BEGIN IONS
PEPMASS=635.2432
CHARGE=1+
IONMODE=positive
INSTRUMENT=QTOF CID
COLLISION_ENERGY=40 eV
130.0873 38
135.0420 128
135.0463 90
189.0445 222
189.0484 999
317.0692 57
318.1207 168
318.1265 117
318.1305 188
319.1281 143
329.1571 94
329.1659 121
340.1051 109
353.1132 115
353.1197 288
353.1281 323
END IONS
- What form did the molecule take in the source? [2M+H]+
- Neutral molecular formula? C16H16FN3O3
- Does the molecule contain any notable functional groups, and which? ester; amide; benzene ring; pyrrolidine; pyrazole; aryl fluoride
- SMILES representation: CC(=O)N1CCC(OC(=O)c2c[nH]nc2-c2ccc(F)cc2)C1
- Record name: 1-acetylpyrrolidin-3-yl 3-(4-fluorophenyl)-1H-pyrazole-4-carboxylate
